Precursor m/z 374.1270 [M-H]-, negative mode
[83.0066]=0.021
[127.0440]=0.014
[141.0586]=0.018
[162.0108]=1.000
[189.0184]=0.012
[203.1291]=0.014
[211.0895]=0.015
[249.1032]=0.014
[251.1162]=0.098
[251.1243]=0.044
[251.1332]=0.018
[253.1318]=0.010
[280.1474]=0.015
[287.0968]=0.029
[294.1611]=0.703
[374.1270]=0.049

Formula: C19H22ClN3O3
Fragments: 294.1611 C18H20N3O-, 162.0108 C9H5ClN-
Smiles: CN(CC(=O)O)C1CCCN(C(=O)c2ccc(Cl)c3cccnc23)CC1
Name: 2-{[1-(5-chloroquinoline-8-carbonyl)azepan-4-yl](methyl)amino}acetic acid
Instrument: Bruker timsTOF Pro 2
Collision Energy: 40 eV
Ccs: 188.1
